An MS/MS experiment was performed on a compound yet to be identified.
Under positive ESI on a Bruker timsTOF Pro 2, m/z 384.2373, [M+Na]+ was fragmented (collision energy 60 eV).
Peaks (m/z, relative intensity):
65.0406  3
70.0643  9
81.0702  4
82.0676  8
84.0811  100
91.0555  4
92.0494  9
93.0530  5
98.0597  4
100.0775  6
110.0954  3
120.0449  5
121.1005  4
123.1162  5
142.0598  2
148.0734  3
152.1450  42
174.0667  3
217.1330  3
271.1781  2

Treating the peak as [M+Na]+ leaves a neutral of 384.2373 - 22.9892 = 361.2481 Da.
Of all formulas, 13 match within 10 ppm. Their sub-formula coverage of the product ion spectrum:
C19H31N5O2 +0.8 ppm, 95%
C16H32FN5O3 -2.3 ppm, 86%
C17H36N3O3P -3.7 ppm, 86%
C17H30F3N5 +7.6 ppm, 86%
C14H29F2N9 -9.2 ppm, 90%
The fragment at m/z 100.0775 argues against C14H29F2N9, since only C19H31N5O2 gives a fit, namely C5H10NO+.
Note: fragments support C19H31N5O2 best. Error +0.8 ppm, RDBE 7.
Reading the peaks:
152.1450 C10H18N+, loss of C9H13N4NaO2
123.1162 C9H15+, loss of C10H16N5NaO2
120.0449 C7H6NO+, loss of C12H25N4NaO
100.0775 C5H10NO+, loss of C14H21N4NaO
92.0494 C6H6N+, loss of C13H25N4NaO2
91.0555 C7H7+, loss of C12H24N5NaO2
84.0811 C5H10N+, loss of C14H21N4NaO2
81.0702 C6H9+, loss of C13H22N5NaO2
70.0643 C4H8N+, loss of C15H23N4NaO2; pyrrolinium (proline/pyrrolidine immonium)
Q: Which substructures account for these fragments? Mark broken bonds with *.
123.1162 *CCCC(*)C1CCCC1
84.0811 *CN1CCCC1*
81.0702 *C(*)C1CCCC1
Spectrum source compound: CN(C)c1noc(CN2CCCC2C(=O)N2CCCC2C2CCCC2)n1, C19H31N5O2.
